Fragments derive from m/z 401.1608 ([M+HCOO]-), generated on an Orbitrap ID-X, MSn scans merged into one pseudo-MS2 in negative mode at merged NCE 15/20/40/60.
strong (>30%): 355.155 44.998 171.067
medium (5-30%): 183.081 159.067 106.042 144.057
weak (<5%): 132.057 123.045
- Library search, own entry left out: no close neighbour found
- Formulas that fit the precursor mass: C14H21F5N4O (-2.7 ppm), C22H20N4O (-3.1 ppm), C22H25FOS (+4.4 ppm); 30 CHNOPSFCl formulas within 5 ppm
- Molecular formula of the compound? C22H20N4O
- Exercise: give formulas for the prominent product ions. 355.155 C22H19N4O-, 183.081 C13H11O-, 171.067 C9H7N4-, 159.067 C8H7N4-, 144.057 C8H6N3-, 106.042 C7H6O-
- What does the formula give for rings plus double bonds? 15
- What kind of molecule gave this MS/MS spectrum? Diphenylethers
- Structure, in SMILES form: c1cccc(Oc2ccc(CCNc3ncnc4ccc(N)cc34)cc2)c1
